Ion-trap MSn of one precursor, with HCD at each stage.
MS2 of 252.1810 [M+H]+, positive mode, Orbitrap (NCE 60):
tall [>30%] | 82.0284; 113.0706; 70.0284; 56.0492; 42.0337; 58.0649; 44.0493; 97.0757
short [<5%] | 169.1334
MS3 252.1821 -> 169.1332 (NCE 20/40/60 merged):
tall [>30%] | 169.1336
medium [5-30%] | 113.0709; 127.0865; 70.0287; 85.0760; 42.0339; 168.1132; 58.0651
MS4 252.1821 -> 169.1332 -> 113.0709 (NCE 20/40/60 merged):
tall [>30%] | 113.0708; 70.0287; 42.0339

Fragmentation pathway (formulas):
C12H22N5O+ -(C3H5N3)-> C9H17N2O+ -(C4H8)-> C5H9N2O+
Formula	C12H21N5O
Smiles	CC(C)C1CN(C)CCN1C(=O)c1cnnn1C
